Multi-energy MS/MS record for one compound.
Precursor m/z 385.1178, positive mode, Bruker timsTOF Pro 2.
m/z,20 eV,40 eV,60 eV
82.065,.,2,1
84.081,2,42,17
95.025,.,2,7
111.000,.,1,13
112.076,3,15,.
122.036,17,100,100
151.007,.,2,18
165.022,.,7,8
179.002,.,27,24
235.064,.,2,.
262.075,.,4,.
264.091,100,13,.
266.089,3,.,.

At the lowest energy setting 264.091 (C13H15ClN3O+) is the base peak; at the highest, 122.036 (C5H4N3O+) is.
Adduct: [M+H]+
Formula: C18H17ClN6O2
Smiles: O=C(Nc1ccncn1)N1CCCC(c2nc(-c3ccc(Cl)cc3)no2)C1
